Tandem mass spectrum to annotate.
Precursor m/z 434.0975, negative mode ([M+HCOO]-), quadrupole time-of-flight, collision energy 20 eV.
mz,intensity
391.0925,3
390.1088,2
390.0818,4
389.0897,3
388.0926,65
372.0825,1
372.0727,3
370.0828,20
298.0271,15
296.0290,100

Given [M+HCOO]-, one obtains M = 434.0975 - 44.9982 = 389.0993 Da.
Allowing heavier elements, C20H24BrNO2 fits at +0.7 ppm (RDBE 9).
Fragment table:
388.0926 C20H23BrNO2-, loss of formic acid from the adduct (CH2O2)
372.0727 C20H21BrO2-, loss of CH4NO2
370.0828 C20H21BrNO-, loss of CH4O3
296.0290 C13H15BrNO2-, loss of C8H10O2
Bond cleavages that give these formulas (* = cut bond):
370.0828 *C(Cc1ccccc1)C(C)NC(=O)CCc1ccc(Br)c(C)c1
296.0290 *C(O)C(C)NC(=O)CCc1ccc(Br)c(C)c1
Everything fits Cc1cc(CCC(=O)NC(C)C(O)Cc2ccccc2)ccc1Br, a C20H24BrNO2 molecule.
